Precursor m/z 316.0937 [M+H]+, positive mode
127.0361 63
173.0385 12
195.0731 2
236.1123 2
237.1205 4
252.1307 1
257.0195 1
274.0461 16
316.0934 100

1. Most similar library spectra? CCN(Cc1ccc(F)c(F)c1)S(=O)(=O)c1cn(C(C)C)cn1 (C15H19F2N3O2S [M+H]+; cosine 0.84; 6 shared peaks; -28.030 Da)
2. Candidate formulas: C11H9F4N7 (+2.8 ppm), C13H15F2N3O2S (+3.6 ppm), C14H14N5O2P (-6.6 ppm), C12H14F5NO3 (-9.4 ppm); 53 CHNOPSFCl formulas within 10 ppm
3. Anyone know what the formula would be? C13H15F2N3O2S
4. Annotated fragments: 274.0461 C10H10F2N3O2S+, 173.0385 C6H9N2O2S+, 127.0361 C7H5F2+
5. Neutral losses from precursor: C3H6 (propene) to 274.0461
6. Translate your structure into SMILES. CC(C)n1cnc(S(=O)(=O)NCc2cc(F)ccc2F)c1
7. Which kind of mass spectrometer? Bruker timsTOF Pro 2
8. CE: 20 eV
9. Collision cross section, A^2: 165.1
